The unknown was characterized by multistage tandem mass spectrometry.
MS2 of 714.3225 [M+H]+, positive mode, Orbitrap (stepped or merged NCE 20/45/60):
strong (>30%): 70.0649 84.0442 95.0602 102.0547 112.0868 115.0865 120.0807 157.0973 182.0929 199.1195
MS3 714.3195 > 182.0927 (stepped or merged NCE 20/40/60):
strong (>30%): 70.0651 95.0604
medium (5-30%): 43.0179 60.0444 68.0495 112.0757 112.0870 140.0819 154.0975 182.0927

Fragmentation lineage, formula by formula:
C32H44N9O10+ -(C24H32N6O8)-> C8H12N3O2+
1. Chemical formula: C32H43N9O10
2. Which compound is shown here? RETF
3. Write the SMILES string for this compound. CC(=O)NC(CCCN=C(N)N)C(=O)NC(CCC(=O)O)C(=O)NC(C(=O)NC(Cc1ccccc1)C(=O)Nc1ccc([N+](=O)[O-])cc1)C(C)O
